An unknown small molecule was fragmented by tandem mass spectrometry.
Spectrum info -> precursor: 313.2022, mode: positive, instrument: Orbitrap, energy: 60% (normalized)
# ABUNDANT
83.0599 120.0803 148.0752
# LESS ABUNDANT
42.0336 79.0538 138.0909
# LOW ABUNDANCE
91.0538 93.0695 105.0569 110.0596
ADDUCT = [M+H]+
FORMULA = C18H24N4O
SMILES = CN(C)c1cccc(C(=O)N2CCCCC2c2ccnn2C)c1
